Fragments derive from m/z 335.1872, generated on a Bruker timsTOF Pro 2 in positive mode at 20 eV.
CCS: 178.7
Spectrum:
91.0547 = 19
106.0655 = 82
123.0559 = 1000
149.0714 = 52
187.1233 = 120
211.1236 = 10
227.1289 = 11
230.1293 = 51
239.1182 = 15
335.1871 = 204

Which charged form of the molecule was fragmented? [M+H]+. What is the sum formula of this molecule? C20H22N4O. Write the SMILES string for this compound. Cc1c(C(=O)N(Cc2ccccc2)C(C)c2ccccn2)cnn1C.
